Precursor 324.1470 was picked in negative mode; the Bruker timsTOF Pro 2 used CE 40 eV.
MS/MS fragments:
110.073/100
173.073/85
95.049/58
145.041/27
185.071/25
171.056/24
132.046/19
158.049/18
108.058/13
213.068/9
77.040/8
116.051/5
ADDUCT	[M-H]-
PRECURSOR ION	C17H18N5O2-
FRAGMENTS	173.073 C10H9N2O-, 145.041 C8H5N2O-, 110.073 C5H8N3-
FORMULA	C17H19N5O2
GROUPS	amide; aniline nitrogen; benzene ring; pyrazole; alkyne
SMILES	C#CCNC(=O)c1ccccc1NCC(=O)Nc1cc(C)nn1C
NAME	2-({[(1,3-dimethyl-1H-pyrazol-5-yl)carbamoyl]methyl}amino)-N-(prop-2-yn-1-yl)benzamide
